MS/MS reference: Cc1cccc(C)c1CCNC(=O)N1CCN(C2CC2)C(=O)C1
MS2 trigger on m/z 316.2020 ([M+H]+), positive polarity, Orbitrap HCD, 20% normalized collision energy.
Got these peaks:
58.0649 [3]
96.0804 [2]
113.1069 [100]
133.1008 [32]
139.0863 [5]
141.1019 [29]
316.2017 [4]
